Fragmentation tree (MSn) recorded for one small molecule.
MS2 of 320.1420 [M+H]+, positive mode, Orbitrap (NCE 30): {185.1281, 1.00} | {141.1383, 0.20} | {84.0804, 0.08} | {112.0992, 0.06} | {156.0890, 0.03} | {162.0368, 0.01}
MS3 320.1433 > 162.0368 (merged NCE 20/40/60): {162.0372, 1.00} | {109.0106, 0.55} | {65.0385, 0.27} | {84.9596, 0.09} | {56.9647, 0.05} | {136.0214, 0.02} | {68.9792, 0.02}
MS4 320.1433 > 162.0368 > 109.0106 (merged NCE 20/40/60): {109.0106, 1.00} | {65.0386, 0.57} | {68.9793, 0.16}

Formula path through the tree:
C16H22N3O2S+ -(C7H14N2O2)-> C9H8NS+ -(C3H3N)-> C6H5S+
Formula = C16H21N3O2S
Smiles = c1cccc2sc(C(C)N3CCN(CCC(=O)O)CC3)nc12
